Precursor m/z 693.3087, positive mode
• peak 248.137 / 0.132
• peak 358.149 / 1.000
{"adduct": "[2M+Na]+", "formula": "C15H21N5O4", "smiles": "CC(C)c1noc(C(NC(=O)Nc2ccon2)C2CCOCC2)n1", "instrument": "Bruker timsTOF Pro 2", "collision_energy": "40 eV", "ccs": "263.6"}
